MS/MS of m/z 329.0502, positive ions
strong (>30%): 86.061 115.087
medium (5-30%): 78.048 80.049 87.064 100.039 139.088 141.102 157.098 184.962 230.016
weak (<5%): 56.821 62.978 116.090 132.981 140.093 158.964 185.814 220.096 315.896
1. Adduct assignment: [M+H]+
2. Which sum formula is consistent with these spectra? C13H17BrN2O3
3. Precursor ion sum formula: C13H18BrN2O3+
4. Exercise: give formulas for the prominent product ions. 184.962 C7H6BrO+; 115.087 C5H11N2O+; 86.061 C4H8NO+
5. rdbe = 6
6. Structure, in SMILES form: CC(=O)NCC(=O)NCC(C)Oc1ccccc1Br
7. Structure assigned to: N-[2-(2-bromophenoxy)propyl]-2-acetamidoacetamide
8. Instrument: Bruker timsTOF Pro 2
9. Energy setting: 40 eV
10. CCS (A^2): 164.7
